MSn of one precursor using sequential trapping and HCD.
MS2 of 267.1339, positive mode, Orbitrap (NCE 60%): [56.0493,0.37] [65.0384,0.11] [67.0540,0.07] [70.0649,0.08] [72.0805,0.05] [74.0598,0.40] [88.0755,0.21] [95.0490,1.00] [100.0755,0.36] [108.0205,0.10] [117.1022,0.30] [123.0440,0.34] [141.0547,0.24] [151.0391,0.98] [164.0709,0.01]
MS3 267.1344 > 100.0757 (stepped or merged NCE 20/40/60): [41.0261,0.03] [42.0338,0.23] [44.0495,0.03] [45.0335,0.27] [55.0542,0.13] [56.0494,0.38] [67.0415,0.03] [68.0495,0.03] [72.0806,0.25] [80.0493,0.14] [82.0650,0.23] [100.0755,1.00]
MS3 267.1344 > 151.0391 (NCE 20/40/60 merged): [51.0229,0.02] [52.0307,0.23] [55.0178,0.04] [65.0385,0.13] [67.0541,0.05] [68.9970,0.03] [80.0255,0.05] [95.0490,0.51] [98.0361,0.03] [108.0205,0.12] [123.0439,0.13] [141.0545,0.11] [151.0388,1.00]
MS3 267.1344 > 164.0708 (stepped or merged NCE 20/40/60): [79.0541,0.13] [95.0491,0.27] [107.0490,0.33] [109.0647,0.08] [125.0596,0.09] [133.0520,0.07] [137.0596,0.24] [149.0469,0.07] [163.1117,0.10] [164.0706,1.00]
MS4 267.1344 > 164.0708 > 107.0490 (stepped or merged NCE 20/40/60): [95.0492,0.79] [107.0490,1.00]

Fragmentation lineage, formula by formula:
C13H19N2O4+ -(C8H9NO3)-> C5H10NO+
C13H19N2O4+ -(C5H12N2O)-> C8H7O3+
C13H19N2O4+ -(C4H9NO2)-> C9H10NO2+ -(C2H3NO)-> C7H7O+
Question: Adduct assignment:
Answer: [M+H]+
Question: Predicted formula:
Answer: C13H18N2O4
Question: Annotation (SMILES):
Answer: COc1ccc(O)c(C(=O)NCC2CNCCO2)c1
